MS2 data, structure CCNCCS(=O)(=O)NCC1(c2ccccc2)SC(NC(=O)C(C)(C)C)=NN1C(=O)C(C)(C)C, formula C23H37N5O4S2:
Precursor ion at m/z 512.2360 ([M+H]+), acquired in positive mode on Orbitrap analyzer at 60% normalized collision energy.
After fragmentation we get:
above 30% of base peak: 57.0698 [C4H9+]	133.0760
5-30%: 190.0436	161.0715	106.0650	58.0650 [C3H8N+]	220.1009	173.1077	156.1383	192.0592	118.0651 [C8H8N+]	136.0427 [C4H10NO2S+]
